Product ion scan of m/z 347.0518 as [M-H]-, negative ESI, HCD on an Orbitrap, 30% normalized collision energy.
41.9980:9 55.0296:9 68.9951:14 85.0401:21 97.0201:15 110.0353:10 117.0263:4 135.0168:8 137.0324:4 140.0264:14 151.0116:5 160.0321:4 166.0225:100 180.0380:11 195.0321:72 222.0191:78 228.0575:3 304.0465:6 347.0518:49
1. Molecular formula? C13H12ClF3N4O2
2. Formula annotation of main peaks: 140.0264 C5H3FN3O-, 110.0353 C4H4N3O-, 68.9951 CF3-
3. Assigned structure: Cc1ccc(NC(=O)Cn2nc(C(F)(F)F)n(C)c2=O)cc1Cl
